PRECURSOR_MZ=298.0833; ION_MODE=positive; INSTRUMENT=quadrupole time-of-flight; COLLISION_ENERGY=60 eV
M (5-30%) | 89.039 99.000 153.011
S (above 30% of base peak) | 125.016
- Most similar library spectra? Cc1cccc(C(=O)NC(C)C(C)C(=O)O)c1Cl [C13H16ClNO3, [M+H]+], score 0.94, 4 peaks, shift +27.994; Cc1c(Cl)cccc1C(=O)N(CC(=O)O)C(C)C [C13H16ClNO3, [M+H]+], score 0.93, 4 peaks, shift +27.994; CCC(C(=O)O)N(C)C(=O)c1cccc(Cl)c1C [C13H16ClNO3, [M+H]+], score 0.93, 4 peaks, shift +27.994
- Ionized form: [M+H]+
- what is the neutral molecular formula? C14H16ClNO4
- Predicted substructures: carboxylic acid, amide, benzene ring, morpholine, aryl chloride
- Canonical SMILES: Cc1c(Cl)cccc1C(=O)N1CCOC(CC(=O)O)C1
- So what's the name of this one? 2-[4-(3-chloro-2-methylbenzoyl)morpholin-2-yl]acetic acid
